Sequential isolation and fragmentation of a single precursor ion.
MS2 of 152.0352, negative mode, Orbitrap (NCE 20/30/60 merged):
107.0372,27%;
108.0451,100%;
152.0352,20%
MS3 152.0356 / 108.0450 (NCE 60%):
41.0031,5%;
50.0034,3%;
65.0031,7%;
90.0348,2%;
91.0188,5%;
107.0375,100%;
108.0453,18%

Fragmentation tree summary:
C7H6NO3-, minus CO2 gives C6H6NO-
adduct	[M-H]-
formula	C7H7NO3
smiles	Nc1cc(C(=O)O)ccc1O
name	3-Amino-4-hydroxybenzoic acid
